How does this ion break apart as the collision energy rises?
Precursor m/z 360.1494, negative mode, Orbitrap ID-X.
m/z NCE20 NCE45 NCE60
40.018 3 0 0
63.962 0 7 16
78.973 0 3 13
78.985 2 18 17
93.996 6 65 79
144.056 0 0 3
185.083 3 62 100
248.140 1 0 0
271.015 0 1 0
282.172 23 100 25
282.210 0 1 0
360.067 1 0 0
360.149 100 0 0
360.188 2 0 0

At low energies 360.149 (C17H22N5O2S-) dominates the spectrum; 185.083 (C10H9N4-) does so at high energies.
Question: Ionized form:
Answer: [M-H]-
Question: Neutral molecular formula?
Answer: C17H23N5O2S
Question: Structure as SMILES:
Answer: Cc1nc(NC2CCCC2CNS(C)(=O)=O)cc(-c2ccccn2)n1
